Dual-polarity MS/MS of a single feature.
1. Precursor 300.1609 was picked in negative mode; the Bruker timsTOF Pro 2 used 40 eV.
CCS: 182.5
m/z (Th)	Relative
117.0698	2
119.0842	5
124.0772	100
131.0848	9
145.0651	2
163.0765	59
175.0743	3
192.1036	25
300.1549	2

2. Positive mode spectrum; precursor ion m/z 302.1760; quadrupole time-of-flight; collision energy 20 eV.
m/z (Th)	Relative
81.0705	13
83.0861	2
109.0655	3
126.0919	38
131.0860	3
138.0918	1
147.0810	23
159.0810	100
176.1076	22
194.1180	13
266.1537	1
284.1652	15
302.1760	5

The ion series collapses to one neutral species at 301.1682 from 300.1609 as [M-H]-, 301.1687 from 302.1760 as [M+H]+.
FORMULA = C18H23NO3
FRAGMENTS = from the [M+H]+ precursor, 284.1652 C18H22NO2+; 176.1076 C11H14NO+; 159.0810 C11H11O+; 147.0810 C10H11O+; 126.0919 C7H12NO+
SMILES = c1ccc(CC(CNC(=O)C2CC=CCC2)C(=O)O)cc1C
